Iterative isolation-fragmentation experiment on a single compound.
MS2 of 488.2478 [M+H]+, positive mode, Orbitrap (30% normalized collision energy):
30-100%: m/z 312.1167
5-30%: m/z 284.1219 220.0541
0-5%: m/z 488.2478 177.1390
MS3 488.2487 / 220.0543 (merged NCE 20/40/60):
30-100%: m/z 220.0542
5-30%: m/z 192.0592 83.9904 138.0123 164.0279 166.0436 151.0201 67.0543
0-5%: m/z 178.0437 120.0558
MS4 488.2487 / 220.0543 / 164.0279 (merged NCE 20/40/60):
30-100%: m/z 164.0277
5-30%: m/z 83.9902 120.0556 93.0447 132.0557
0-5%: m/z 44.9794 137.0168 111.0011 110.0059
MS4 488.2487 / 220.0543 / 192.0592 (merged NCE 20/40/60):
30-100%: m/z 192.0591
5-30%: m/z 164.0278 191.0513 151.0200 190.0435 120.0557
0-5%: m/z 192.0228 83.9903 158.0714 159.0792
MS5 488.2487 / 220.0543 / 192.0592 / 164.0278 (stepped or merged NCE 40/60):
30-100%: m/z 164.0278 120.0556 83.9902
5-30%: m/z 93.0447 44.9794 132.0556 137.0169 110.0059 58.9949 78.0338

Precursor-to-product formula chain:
C28H34N5OS+, minus C18H24N2 gives C10H10N3OS+, minus C3H4O gives C7H6N3S+
C28H34N5OS+, minus C18H24N2 gives C10H10N3OS+, minus CO gives C9H10N3S+, minus C2H4 gives C7H6N3S+
Q: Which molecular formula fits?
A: C28H33N5OS
Q: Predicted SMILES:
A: Cc1ccc(Sc2nccnc2N2CCCC(C(=O)N3CCN(c4cccc(C)c4)CC3)C2)cc1
Q: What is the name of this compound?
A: 2-{3-[4-(3-METHYLPHENYL)PIPERAZINE-1-CARBONYL]PIPERIDIN-1-YL}-3-[(4-METHYLPHENYL)SULFANYL]PYRAZINE
